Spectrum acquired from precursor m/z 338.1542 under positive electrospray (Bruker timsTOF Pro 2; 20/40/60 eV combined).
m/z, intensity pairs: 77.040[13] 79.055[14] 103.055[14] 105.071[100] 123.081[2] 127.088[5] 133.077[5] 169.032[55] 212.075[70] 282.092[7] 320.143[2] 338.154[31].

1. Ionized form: [M+H]+
2. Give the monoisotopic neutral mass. 337.1460
3. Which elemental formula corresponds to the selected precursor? C16H24N3O3S+
4. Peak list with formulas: 282.092 C12H16N3O3S+, 212.075 C10H14NO2S+, 169.032 C8H9O2S+, 133.077 C8H9N2+, 127.088 C6H11N2O+, 105.071 C8H9+, 103.055 C8H7+, 77.040 C6H5+
5. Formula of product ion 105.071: C8H9+
6. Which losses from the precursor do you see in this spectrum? C4H8 (butene) to 282.092
7. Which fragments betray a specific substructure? 77.040 = phenyl
8. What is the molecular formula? C16H23N3O3S
9. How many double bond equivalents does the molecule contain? 7
10. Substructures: sulfonamide; benzene ring
11. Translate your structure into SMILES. Cc1ccc(S(=O)(=O)NC(C)c2nc(C(C)(C)C)no2)cc1C
